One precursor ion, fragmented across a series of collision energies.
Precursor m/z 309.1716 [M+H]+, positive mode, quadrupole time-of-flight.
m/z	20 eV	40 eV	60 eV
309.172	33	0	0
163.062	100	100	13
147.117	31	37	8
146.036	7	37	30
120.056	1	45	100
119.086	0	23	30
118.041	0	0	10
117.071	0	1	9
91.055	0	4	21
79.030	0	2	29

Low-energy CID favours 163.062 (C7H7N4O+), whereas high-energy CID favours 120.056 (C6H6N3+).
Fragments: 163.062 C7H7N4O+, 147.117 C11H15+, 146.036 C7H4N3O+, 120.056 C6H6N3+, 119.086 C9H11+, 118.041 C6H4N3+, 91.055 C7H7+
Formula: C18H20N4O
Smiles: CCc1ccc(C(C)(C)NC(=O)c2cn3cccnc3n2)cc1
Name: N-[2-(4-ethylphenyl)propan-2-yl]imidazo[1,2-a]pyrimidine-2-carboxamide
